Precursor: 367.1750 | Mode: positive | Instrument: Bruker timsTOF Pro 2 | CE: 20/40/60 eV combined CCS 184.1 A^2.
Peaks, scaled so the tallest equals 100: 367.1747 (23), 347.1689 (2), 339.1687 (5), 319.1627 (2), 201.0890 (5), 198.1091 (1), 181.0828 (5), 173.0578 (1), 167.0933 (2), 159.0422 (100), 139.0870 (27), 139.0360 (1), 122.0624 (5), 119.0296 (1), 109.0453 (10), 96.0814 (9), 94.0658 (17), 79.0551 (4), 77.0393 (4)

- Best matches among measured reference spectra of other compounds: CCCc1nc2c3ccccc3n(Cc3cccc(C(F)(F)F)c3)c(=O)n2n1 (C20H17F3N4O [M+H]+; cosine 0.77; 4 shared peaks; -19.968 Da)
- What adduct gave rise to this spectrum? [M+H]+
- Formula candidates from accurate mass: C15H22F4N4O2 (-0.5 ppm), C18H21F3N4O (+2.7 ppm), C18H29F3S2 (+3.9 ppm), C15H22N6O5 (+7.0 ppm), C17H29ClF2N2S (-8.4 ppm); 67 CHNOPSFCl formulas within 10 ppm
- Formula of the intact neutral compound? C18H21F3N4O
- SMILES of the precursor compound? CCCC(NC(=O)C1CCc2[nH]nnc2C1)c1cccc(C(F)(F)F)c1
